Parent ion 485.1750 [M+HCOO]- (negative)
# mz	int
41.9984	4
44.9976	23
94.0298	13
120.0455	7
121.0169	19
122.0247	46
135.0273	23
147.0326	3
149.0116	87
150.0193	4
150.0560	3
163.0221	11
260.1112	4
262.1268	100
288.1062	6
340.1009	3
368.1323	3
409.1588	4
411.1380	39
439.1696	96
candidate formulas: C24H28N2O4S (-0.4 ppm), C24H34ClFS2 (-1.5 ppm), C16H33Cl2F3N4S (+2.9 ppm), C11H24F4N8O6 (+3.0 ppm), C29H25FO3 (-4.5 ppm); 106 CHNOPSFCl formulas within 5 ppm
formula: C24H28N2O4S
fragments: 439.1696 C24H27N2O4S-, 411.1380 C22H23N2O4S-, 262.1268 C15H20NOS-, 149.0116 C7H3NO3-, 122.0247 C6H4NO2-
smiles: CC1CCN(C(=O)c2cc3c(s2)CCC(C(=O)Nc2ccc4c(c2)OCCO4)C3)CC1
instrument: Orbitrap ID-X, MSn scans merged into one pseudo-MS2
collision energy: stepped or merged NCE 15/20/40/60
